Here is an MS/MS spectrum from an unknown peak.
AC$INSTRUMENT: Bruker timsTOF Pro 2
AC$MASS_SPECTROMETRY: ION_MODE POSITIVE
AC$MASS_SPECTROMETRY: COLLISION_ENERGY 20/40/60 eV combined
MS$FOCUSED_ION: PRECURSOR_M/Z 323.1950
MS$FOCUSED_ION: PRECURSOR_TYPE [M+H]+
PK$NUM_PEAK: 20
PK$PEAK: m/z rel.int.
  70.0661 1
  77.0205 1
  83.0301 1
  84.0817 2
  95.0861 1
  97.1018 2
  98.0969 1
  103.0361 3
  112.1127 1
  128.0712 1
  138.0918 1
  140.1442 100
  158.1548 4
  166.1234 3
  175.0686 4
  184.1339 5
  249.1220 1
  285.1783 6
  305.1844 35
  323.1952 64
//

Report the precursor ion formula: C15H26F3N2O2+
Deduce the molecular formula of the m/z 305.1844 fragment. C15H24F3N2O+
What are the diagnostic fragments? 84.0817 = tetrahydropyridinium (piperidine type)
From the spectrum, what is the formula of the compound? C15H25F3N2O2
Total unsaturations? 3
Molecule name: 4-tert-butyl-3-hydroxy-N-{[1-(trifluoromethyl)cyclopropyl]methyl}piperidine-1-carboxamide
Structure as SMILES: N(CC1(C(F)(F)F)CC1)C(=O)N1CCC(C(C)(C)C)C(O)C1
